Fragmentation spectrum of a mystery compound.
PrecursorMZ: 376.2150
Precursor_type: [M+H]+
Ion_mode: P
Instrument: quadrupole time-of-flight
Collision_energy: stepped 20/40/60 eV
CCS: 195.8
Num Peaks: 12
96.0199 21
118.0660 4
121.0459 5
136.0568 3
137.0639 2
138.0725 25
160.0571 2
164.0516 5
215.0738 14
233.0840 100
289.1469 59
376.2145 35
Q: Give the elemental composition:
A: C19H26FN5O2
Q: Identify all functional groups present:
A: amide; tertiary amine; benzene ring; morpholine; aryl fluoride
Q: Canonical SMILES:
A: CC(C)(C)n1cnc(C(=O)NCC(c2ccc(F)cc2)N2CCOCC2)n1
